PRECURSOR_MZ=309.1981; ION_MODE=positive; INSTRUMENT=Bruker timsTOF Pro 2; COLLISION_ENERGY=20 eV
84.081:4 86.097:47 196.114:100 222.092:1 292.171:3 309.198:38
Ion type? [M+H]+. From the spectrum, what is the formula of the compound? C17H25FN2O2. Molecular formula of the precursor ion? C17H26FN2O2+. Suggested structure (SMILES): CC(C)CC(N)C(=O)N1CCC(Oc2ccc(F)cc2)CC1.
